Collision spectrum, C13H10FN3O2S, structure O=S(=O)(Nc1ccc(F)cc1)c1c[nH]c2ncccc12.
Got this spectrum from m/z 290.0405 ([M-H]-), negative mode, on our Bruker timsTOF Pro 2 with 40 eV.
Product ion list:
(117.0457, 100) "C7H5N2-";
(116.0379, 65) "C7H4N2-";
(132.0332, 19);
(115.0298, 9) "C7H3N2-";
(179.9997, 5) "C7H4N2O2S-";
(109.0335, 3)
CCS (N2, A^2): 156.5
